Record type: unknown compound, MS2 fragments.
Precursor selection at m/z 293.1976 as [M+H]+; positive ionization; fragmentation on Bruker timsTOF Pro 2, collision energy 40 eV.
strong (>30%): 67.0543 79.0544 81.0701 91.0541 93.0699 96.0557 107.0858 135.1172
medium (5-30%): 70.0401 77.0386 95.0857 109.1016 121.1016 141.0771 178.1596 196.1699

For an [M+H]+ ion, the uncharged species has mass 293.1976 - 1.0073 = 292.1903 Da.
Only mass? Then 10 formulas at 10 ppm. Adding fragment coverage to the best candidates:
C8H24N10S -1.0 ppm, 66%
C15H24N4O2 +1.4 ppm, 100%
C12H25FN4O3 -2.6 ppm, 24%
C8H21FN10O +6.6 ppm, 86%
C13H23F3N4 +9.7 ppm, 86%
C15H24N4O2 was retained as the molecular formula: +1.4 ppm, RDBE 6, best fragment agreement.
Fragment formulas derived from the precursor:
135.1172 C10H15+, loss of C5H10N4O2
107.0858 C8H11+, loss of C7H14N4O2
96.0557 C4H6N3+, loss of C11H19NO2
93.0699 C7H9+, loss of C8H16N4O2
91.0541 C7H7+, loss of C8H18N4O2
79.0544 C6H7+, loss of C9H18N4O2
67.0543 C5H7+, loss of C10H18N4O2
Fragment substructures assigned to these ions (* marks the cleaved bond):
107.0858 *CCC1(*)CCCCC1
96.0557 *C(C)n1cncn1
93.0699 *CC1(*)CCCCC1
79.0544 *C1(*)CCCCC1
What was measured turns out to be C(C)(C(=O)NCC1CCC2(CCCCC2)O1)n1cncn1, i.e. C15H24N4O2.
